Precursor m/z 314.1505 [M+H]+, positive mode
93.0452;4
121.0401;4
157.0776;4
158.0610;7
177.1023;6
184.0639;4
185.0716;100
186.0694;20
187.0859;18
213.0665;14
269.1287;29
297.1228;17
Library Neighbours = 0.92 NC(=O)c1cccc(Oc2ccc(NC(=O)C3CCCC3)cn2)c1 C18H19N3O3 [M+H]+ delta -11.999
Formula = C17H19N3O3
Fragments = 297.1228 C17H17N2O3+; 269.1287 C16H17N2O2+; 213.0665 C12H9N2O2+; 187.0859 C11H11N2O+; 185.0716 C11H9N2O+
Smiles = CCC(C)C(=O)Nc1ccc(Oc2cccc(C(N)=O)c2)nc1
Instrument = Bruker timsTOF Pro 2
Collision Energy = 40 eV
Ccs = 185.0
